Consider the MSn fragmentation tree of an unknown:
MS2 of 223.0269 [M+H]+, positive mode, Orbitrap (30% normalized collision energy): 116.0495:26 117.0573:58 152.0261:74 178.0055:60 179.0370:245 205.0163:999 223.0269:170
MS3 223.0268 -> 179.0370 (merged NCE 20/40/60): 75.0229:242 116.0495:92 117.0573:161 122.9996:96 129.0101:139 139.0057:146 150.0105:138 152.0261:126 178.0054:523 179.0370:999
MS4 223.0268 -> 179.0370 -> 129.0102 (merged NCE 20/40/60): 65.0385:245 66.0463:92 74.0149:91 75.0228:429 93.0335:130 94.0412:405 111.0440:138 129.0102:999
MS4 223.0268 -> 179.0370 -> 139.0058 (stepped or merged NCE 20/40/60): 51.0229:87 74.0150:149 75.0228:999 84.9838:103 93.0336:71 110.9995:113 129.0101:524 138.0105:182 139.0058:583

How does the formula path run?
C10H8ClN2O2+ -(CO2)-> C9H8ClN2+ -(C3H4)-> C6H4ClN2+
Q: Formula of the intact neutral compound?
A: C10H7ClN2O2
Q: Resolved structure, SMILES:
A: O=C(O)c1cn[nH]c1-c1ccccc1Cl
